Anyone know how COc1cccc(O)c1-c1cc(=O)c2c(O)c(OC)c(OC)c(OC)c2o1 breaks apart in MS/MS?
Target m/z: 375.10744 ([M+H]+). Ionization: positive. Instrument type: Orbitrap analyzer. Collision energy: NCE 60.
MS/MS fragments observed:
over 30%: 197.00846; 169.01342; 215.01920
5 to 30%: 345.06107; 121.06488; 149.05989; 327.05050; 113.02341; 151.03912; 212.03218; 103.05428; 93.06993; 227.05565; 85.02843
up to 5%: 55.01791; 302.04288
